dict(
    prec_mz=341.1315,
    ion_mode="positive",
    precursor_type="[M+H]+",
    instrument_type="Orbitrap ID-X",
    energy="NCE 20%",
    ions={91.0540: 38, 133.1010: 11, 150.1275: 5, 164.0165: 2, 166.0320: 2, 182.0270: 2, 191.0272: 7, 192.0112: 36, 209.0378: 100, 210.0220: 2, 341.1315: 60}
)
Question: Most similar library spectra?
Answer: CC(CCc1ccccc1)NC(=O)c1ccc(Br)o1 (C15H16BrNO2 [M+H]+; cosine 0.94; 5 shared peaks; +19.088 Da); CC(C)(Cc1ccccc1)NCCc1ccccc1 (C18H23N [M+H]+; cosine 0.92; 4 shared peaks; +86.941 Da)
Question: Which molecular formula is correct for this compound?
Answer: C19H20N2O2S
Question: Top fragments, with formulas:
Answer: 209.0378 C9H9N2O2S+; 192.0112 C9H6NO2S+; 191.0272 C9H7N2OS+; 133.1010 C10H13+; 91.0540 C7H7+
Question: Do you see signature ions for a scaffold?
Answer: 91.0540 = benzyl/tropylium
Question: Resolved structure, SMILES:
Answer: CC(CCc1ccccc1)NC(=O)Cc1cc(-c2cccs2)on1
